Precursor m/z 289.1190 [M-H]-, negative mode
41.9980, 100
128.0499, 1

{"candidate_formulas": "C15H18N2O4 (-1.3 ppm), C11H22F3O3P (+1.4 ppm), C9H19N6O3P (+2.2 ppm), C7H20ClFN6O3 (-2.3 ppm); 15 CHNOPSFCl formulas within 5 ppm", "formula": "C15H18N2O4", "fragments": "41.9980 CNO-", "smiles": "CC(C)(C)OC(=O)NC(CC(=O)O)c1ccc(C#N)cc1", "instrument": "Orbitrap ID-X", "collision_energy": "NCE 60%"}
